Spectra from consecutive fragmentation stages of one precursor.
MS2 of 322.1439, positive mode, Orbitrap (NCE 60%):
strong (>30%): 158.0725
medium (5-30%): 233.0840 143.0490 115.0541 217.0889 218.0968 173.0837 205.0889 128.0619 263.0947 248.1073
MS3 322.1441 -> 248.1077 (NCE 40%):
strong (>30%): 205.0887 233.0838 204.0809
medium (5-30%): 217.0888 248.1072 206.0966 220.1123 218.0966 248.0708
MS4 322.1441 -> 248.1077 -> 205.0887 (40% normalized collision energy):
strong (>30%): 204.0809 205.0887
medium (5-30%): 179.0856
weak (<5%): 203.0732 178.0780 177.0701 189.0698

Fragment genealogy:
C20H20NO3+ -(C3H6O2)-> C17H14NO+ -(C2H3O)-> C15H11N+
- What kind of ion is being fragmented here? [M+H]+
- Suggest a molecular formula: C20H19NO3
- Resolved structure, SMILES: CCOC(=O)c1cccc(Nc2cc(OC)cc3ccccc23)c1
- State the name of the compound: CDC25B-IN-1
